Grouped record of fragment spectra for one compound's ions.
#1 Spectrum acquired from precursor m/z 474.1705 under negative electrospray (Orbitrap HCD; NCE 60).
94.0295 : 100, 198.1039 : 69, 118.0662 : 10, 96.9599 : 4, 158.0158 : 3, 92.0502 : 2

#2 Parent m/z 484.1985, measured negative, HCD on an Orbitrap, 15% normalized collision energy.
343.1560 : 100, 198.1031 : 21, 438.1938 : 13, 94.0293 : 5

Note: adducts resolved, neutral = 439.2011 from 474.1705 as [M+Cl]-, 439.2003 from 484.1985 as [M+HCOO]-.
formula	C26H25N5O2
fragments	from the [M+Cl]- precursor, 198.1039 C12H12N3-; 118.0662 C8H8N-; 94.0295 C5H4NO-
smiles	O=C(Nc1cc(C2CC2)nn1-c1ccccc1)NC(Cn1ccccc1=O)c1ccccc1
name	3-(3-cyclopropyl-1-phenyl-1H-pyrazol-5-yl)-1-[2-(2-oxo-1,2-dihydropyridin-1-yl)-1-phenylethyl]urea
